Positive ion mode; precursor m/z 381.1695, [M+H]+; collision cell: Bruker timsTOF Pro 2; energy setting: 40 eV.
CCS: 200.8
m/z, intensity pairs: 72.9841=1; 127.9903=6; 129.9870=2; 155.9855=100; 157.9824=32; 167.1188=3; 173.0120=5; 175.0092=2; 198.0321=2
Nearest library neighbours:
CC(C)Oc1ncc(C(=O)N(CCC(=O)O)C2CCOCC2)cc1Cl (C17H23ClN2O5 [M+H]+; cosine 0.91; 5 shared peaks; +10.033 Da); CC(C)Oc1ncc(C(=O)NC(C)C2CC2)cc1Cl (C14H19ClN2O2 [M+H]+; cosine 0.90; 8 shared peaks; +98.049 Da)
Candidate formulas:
C17H17FN10 (+0.1 ppm), C13H28ClF3N4OS (-0.6 ppm), C18H25ClN4O3 (+1.9 ppm), C14H29N4O4PS (-6.5 ppm); 100 CHNOPSFCl formulas within 10 ppm
Top-ranked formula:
C18H25ClN4O3
What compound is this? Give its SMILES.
CC(C)(C)c1nc(C(C)(C)NC(=O)c2cnc(OC(C)C)c(Cl)c2)no1
